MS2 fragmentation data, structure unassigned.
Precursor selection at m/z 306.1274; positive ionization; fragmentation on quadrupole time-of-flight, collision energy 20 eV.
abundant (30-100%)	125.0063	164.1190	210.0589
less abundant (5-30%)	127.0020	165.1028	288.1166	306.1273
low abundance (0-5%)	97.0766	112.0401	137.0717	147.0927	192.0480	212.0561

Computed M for [M+H]+: 306.1274 - 1.0073 = 305.1201
Elemental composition C15H19N3O2S (+1.1 ppm, RDBE 8), picked from 40 formulas within 10 ppm.
Fragment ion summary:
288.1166 C15H18N3OS+, loss of water (H2O)
210.0589 C10H12NO2S+, loss of C5H8N2
165.1028 C9H13N2O+, loss of C6H7NOS
164.1190 C9H14N3+, loss of C6H6O2S
125.0063 C6H5OS+, loss of C9H15N3O
97.0766 C5H9N2+, loss of C10H11NO2S
Correct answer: Cc1cscc1C(=O)NC1CCOC1c1cnn(C)c1C with formula C15H19N3O2S
